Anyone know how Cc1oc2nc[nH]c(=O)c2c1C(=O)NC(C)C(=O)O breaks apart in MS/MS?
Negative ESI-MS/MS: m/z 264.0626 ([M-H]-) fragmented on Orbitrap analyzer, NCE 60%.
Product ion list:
peak_mz	height	Ion
41.9982	14	CNO-
51.0236	3
64.0189	3	C4H2N-
76.0190	12
78.0347	20
79.0187	53
92.9980	43
105.0458	9	C6H5N2-
106.0298	3
119.0251	3	C6H3N2O-
120.0091	7	C6H2NO2-
147.0201	100	C7H3N2O2-
149.0358	17	C7H5N2O2-
173.0234	2
175.0152	20	C8H3N2O3-
192.0418	2	C8H6N3O3-
